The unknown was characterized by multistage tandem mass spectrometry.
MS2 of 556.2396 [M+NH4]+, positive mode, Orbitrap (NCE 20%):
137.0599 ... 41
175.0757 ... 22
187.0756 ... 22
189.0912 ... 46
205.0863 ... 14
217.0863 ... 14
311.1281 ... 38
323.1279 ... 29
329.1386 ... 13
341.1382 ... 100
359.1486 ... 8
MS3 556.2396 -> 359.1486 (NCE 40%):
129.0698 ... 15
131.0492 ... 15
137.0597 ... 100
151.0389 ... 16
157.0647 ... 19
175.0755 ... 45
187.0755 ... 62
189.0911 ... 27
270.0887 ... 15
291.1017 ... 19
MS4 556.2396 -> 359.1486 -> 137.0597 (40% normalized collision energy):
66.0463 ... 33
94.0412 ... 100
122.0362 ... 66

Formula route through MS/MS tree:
C26H38NO12+ -(C6H15NO6)-> C20H23O6+ -(C12H14O4)-> C8H9O2+
{"formula": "C26H34O12", "np_class": "Shikimates and Phenylpropanoids / Lignans", "name": "challenge-125", "smiles": "COc1cc(C2OCC(C(O)c3ccc(O)c(OC)c3)C2CO)ccc1OC1OC(CO)C(O)C(O)C1O", "reported_from": "Saussurea laniceps"}
